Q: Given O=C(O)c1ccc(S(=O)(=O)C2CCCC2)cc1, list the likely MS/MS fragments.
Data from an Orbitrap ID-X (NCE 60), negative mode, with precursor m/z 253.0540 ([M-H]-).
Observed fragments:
63.9619  100; 64.9697  3; 91.0185  4; 133.0323  34; 139.9931  85; 155.9881  2; 209.0635  2
